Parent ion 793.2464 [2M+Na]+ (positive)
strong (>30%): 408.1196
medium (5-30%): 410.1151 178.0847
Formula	C18H24ClNO6
Precursor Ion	C36H48Cl2N2NaO12+
Fragments	178.0847 C8H13NNaO2+
Smiles	CCOc1c(Cl)cc(C(=O)N(CCC(=O)O)C2CCOCC2)cc1OC
Instrument	Bruker timsTOF Pro 2
Collision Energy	40 eV
Ccs	266.6
